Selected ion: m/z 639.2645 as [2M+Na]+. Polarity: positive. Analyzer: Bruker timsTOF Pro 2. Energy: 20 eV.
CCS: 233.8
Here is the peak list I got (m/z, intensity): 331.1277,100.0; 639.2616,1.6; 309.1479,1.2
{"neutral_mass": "308.1372", "formula": "C15H20N2O5"}
